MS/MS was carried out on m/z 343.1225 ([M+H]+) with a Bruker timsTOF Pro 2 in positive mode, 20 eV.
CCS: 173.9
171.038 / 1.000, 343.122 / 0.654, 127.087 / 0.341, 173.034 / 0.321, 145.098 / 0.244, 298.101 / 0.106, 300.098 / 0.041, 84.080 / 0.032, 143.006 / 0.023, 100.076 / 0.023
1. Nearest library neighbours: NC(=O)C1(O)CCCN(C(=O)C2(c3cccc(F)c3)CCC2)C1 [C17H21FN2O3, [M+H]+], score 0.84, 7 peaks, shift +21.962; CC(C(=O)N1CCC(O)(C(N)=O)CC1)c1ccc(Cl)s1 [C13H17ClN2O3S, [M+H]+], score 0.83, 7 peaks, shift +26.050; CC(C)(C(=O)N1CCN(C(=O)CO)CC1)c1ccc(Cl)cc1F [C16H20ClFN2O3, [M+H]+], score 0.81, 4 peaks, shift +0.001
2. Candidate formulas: C17H24ClO3P (+0.2 ppm), C16H20ClFN2O3 (+1.7 ppm), C13H20F2O8 (+7.6 ppm), C13H24ClFN2O3S (-8.2 ppm); 74 CHNOPSFCl formulas within 10 ppm
3. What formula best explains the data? C16H20ClFN2O3
4. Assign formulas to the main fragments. 171.038 C9H9ClF+, 145.098 C6H13N2O2+, 127.087 C6H11N2O+
5. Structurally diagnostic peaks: 84.080 = tetrahydropyridinium (piperidine type)
6. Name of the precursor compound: 1-[2-(4-chloro-2-fluorophenyl)-2-methylpropanoyl]-3-hydroxypiperidine-3-carboxamide
7. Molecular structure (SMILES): C1CN(C(=O)C(C)(C)c2ccc(Cl)cc2F)CC(O)(C(N)=O)C1
